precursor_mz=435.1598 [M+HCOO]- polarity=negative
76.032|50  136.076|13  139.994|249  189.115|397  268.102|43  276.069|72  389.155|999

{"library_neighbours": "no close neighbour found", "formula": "C20H26N2O4S", "fragments": "389.155 C20H25N2O4S-; 276.069 C14H14NO3S-; 268.102 C13H18NO3S-; 139.994 C6H4O2S-; 76.032 C6H4-", "groups": "amide, methoxy, aniline nitrogen, sulfonamide, benzene ring", "smiles": "CCC(C)(C)NC(=O)c1ccc(S(=O)(=O)N(C)c2ccccc2OC)cc1", "instrument": "Bruker timsTOF Pro 2", "collision_energy": "20/40/60 eV combined", "ccs": "197.3"}
